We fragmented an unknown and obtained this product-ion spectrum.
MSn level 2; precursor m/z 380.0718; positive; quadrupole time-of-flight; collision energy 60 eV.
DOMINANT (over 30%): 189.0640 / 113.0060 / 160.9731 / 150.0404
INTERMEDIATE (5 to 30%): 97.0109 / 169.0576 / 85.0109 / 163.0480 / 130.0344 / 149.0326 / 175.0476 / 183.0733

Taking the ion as [M+H]+, the neutral mass is 380.0718 - 1.0073 = 379.0645 Da.
Formula: C14H16F3N3O2S2, +2.4 ppm, RDBE 7 (one of 154 candidates at 10 ppm).
Working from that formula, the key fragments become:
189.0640 C8H8F3N2+, loss of C6H9NO2S2
183.0733 C9H9F2N2+, loss of C5H8FNO2S2
175.0476 C7H6F3N2+, loss of C7H11NO2S2
169.0576 C8H7F2N2+, loss of C6H10FNO2S2
163.0480 C6H6F3N2+, loss of C8H11NO2S2
160.9731 C5H5O2S2+, loss of C9H12F3N3
149.0326 C5H4F3N2+, loss of C9H13NO2S2
97.0109 C5H5S+, loss of C9H12F3N3O2S
85.0109 C4H5S+, loss of C10H12F3N3O2S
Structure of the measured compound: 5-methyl-N-{[2-(trifluoromethyl)-5H,6H,7H,8H-imidazo[1,2-a]pyridin-6-yl]methyl}thiophene-2-sulfonamide, C14H16F3N3O2S2, Cc1ccc(S(=O)(=O)NCC2CCc3nc(C(F)(F)F)cn3C2)s1.
